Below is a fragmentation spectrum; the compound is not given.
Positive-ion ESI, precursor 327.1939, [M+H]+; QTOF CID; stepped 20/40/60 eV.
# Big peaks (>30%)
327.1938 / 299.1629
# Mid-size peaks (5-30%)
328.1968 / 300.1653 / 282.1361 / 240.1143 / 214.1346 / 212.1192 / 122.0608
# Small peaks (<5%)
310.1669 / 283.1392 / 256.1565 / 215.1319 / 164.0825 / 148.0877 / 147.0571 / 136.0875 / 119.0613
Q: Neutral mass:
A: 326.1855
Q: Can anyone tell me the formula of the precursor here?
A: C17H23N6O+
Q: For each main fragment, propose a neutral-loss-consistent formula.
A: 299.1629 C15H19N6O+; 282.1361 C15H16N5O+; 214.1346 C13H16N3+; 164.0825 C8H10N3O+; 148.0877 C8H10N3+; 136.0875 C7H10N3+; 119.0613 C7H7N2+
Q: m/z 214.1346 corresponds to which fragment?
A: C13H16N3+
Q: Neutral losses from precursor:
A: C2H4 (ethylene) to 299.1629
Q: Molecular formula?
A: C17H22N6O
Q: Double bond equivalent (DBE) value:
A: 10
Q: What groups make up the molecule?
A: phenol; aniline nitrogen; pyrrolidine; pyrimidine
Q: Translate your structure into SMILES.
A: Cc1cc(N2CCC(c3cc(O)nc(N)n3)C2)nc(C2CCC2)n1
